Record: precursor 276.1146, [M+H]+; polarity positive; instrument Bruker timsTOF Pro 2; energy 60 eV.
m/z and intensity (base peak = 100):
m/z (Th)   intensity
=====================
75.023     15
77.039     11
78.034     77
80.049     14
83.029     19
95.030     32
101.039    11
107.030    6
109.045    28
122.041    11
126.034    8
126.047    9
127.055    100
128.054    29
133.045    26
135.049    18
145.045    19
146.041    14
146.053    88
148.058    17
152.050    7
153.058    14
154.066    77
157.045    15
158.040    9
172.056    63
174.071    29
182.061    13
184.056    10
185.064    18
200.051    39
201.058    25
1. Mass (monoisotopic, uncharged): 275.1070
2. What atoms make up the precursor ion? C14H15FN3O2+
3. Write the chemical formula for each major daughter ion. 200.051 C12H7FNO+, 172.056 C11H7FN+, 78.034 C5H4N+
4. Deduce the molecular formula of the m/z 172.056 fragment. C11H7FN+
5. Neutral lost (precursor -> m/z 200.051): C2H8N2O
6. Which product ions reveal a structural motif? 109.045 = fluorobenzyl; 77.039 = phenyl
7. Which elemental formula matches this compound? C14H14FN3O2
8. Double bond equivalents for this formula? 9
9. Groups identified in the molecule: urea, benzene ring, pyridine, aryl fluoride
10. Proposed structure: CNC(=O)NCc1cccnc1Oc1cccc(F)c1
